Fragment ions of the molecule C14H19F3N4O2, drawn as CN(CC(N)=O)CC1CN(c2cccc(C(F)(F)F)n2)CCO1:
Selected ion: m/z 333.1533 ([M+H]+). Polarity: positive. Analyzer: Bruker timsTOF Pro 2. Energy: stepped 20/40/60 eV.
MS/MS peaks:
Dominant (above 30% of base peak): [333.1539]
Intermediate (5-30%): [146.0215 169.0574 189.0637 201.0637 245.0901 288.1322]
Minor (below 5%): [127.0870 128.0308 142.0467 149.0515 155.0419 175.0482 219.0744 243.0745]
